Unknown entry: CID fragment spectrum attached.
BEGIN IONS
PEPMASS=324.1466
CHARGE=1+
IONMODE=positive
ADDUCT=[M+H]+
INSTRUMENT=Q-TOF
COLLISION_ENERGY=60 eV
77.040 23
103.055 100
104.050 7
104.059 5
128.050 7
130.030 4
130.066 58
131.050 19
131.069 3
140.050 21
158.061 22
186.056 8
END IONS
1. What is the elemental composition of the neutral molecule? C17H17N5O2
2. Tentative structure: Cc1nc(-c2ccco2)ccc1C(=O)N1CCn2c(C)nnc2C1
3. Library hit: 6-(furan-2-yl)-2-methyl-3-{3-methyl-5H,6H,7H,8H-[1,2,4]triazolo[4,3-a]pyrazine-7-carbonyl}pyridine
